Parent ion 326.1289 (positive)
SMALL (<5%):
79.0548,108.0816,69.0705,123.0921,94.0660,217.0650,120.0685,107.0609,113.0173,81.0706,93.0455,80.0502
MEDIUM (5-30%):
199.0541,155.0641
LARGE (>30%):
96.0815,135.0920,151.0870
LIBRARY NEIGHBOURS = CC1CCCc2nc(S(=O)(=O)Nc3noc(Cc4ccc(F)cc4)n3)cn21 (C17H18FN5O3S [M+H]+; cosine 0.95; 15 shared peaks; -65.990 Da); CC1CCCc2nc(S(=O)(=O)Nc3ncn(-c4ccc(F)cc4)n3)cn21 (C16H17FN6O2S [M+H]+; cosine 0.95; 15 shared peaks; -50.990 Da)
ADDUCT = [M+H]+
NEUTRAL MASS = 325.1209
FORMULA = C13H19N5O3S
PRECURSOR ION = C13H20N5O3S+
SMILES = CC(C)c1nc(NS(=O)(=O)c2cn3c(n2)CCCC3C)no1
INSTRUMENT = Bruker timsTOF Pro 2
COLLISION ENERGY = 40 eV
CCS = 178.4
